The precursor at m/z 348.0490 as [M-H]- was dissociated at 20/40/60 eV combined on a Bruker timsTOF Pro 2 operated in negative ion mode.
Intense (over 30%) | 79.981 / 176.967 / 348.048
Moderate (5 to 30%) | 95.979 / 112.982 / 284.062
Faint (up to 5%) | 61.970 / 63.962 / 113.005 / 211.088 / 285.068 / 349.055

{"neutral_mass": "349.0555", "precursor_ion": "C15H14N3O3S2-", "fragments": "95.979 C3N2S-; 79.981 H2NO2S-", "formula": "C15H15N3O3S2", "rdbe": "10", "groups": "methoxy; aniline nitrogen; sulfonamide; benzene ring; thiazole", "smiles": "COc1ccc2ccccc2c1CNc1ncc(S(N)(=O)=O)s1"}
